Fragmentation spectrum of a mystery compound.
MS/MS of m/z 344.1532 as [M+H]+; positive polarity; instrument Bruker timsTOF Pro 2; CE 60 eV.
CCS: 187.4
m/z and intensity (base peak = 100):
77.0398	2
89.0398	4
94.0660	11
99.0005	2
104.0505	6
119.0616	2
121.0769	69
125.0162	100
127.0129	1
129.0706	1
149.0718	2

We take [M+H]+, so the intact neutral weighs 344.1532 - 1.0073 = 343.1459 Da.
Taking C19H22ClN3O from the 49 candidates at 10 ppm (+2.3 ppm error, RDBE 10).
Product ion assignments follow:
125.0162 C7H6Cl+, loss of C12H17N3O; chlorobenzyl
121.0769 C7H9N2+, loss of C12H14ClNO
104.0505 C7H6N+, loss of C12H17ClN2O
94.0660 C6H8N+, loss of C13H15ClN2O
89.0398 C7H5+, loss of C12H18ClN3O
These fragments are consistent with N-[1-(4-chlorophenyl)cyclopentyl]-4,5,6,7-tetrahydro-1H-1,3-benzodiazole-4-carboxamide, C19H22ClN3O (c12[nH]cnc1C(C(=O)NC1(c3ccc(Cl)cc3)CCCC1)CCC2).
